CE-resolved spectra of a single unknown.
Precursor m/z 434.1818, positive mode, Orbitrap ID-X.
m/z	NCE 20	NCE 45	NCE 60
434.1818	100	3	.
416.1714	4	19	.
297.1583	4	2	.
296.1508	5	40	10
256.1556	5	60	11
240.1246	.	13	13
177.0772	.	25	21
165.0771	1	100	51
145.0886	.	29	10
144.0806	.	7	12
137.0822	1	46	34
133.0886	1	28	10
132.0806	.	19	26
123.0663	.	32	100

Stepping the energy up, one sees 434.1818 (C23H24N5O4+) lose its lead to 123.0663 (C5H7N4+).
1. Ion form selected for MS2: [M+H]+
2. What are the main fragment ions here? 416.1714 C23H22N5O3+, 296.1508 C16H18N5O+, 256.1556 C14H18N5+, 240.1246 C13H14N5+, 177.0772 C8H9N4O+, 165.0771 C7H9N4O+, 145.0886 C10H11N+, 144.0806 C10H10N+
3. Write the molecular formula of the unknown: C23H23N5O4
4. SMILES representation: O=C(COc1ccc2c(c1)OCO2)Nc1cc(N2CCN(c3ccccc3)CC2)ncn1
